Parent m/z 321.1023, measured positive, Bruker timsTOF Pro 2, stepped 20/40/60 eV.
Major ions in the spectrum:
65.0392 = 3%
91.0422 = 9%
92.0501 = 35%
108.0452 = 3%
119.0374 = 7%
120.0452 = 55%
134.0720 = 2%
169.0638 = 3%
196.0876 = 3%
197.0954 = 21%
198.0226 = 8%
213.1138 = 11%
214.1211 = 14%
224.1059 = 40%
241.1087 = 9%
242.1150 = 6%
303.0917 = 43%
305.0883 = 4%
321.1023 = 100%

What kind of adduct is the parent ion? [M+H]+. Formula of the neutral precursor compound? C14H16N4O3S. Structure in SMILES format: CS(=O)(=O)Nc1cccc(C(=O)Nc2cc3n(n2)CCC3)c1. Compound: 3-methanesulfonamido-N-{4H,5H,6H-pyrrolo[1,2-b]pyrazol-2-yl}benzamide.
